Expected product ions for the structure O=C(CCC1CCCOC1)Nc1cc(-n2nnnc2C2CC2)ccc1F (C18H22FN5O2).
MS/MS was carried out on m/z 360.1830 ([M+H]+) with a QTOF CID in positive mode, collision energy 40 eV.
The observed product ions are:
192.0940:999 317.1679:494 190.0789:462 97.0657:343 151.0550:148 172.0885:121 125.0518:119 177.0794:119
